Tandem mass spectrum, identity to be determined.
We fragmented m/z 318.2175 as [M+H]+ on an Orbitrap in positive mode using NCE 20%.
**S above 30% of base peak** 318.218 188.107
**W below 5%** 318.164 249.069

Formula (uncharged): C18H27N3O2
Structure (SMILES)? CN1CCOC(CNC(=O)c2ccccc2N2CCCCC2)C1
